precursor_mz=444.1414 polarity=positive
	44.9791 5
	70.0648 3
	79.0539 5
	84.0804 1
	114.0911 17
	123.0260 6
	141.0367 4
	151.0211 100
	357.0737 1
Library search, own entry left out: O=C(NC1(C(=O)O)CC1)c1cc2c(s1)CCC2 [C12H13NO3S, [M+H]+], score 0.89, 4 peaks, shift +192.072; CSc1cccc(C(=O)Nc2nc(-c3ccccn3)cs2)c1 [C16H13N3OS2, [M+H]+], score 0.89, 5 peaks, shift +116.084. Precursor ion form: [M+H]+. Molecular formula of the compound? C22H25N3O3S2. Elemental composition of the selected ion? C22H26N3O3S2+. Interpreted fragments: 151.0211 C8H7OS+; 123.0260 C7H7S+; 114.0911 C6H12NO+; 79.0539 C6H7+; 44.9791 CHS+. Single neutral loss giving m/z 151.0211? C14H19N3O2S. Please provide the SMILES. COc1ccc2sc(N(CCN3CCOCC3)C(=O)c3ccc(SC)cc3)nc2c1. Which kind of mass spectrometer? Orbitrap ID-X. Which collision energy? NCE 60%.
